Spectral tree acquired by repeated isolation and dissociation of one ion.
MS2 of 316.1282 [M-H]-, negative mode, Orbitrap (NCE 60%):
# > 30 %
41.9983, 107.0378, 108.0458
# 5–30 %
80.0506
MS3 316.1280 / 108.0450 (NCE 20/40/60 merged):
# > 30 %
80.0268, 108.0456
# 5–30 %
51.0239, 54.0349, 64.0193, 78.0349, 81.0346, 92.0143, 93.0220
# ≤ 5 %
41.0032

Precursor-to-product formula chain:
C14H17F3N3O2-, minus C8H11F3N2O gives C6H6NO-
Formula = C14H18F3N3O2
Smiles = Cn1cc(C(=O)NC2CCN(CC(F)(F)F)CC2)ccc1=O
